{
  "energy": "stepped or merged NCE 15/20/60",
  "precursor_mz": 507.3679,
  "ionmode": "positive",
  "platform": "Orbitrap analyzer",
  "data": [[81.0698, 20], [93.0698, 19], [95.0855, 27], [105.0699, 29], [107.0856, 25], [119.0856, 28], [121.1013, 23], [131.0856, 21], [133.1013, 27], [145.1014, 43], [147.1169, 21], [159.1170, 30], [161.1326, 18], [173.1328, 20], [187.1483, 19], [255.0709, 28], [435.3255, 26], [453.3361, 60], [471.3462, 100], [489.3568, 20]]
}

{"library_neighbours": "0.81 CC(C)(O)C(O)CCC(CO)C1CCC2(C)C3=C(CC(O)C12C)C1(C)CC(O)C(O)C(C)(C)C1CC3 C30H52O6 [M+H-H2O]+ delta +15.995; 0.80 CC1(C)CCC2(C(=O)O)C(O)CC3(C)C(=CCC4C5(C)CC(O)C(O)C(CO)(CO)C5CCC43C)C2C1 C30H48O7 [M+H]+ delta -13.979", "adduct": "[M+H]+", "formula": "C30H50O6", "neutral_losses": "H4O2 (two waters) to 471.3462", "class": "Lipids and lipid-like molecules > Prenol lipids", "smiles": "CC1(C)CC2C3=CCC4C5(C)CCC(O)C(C)(CO)C5CCC4(C)C3(C)CC(O)C2(CO)C(O)C1O", "reported_from": "Gymnema sylvestre, Camellia sasanqua and others"}
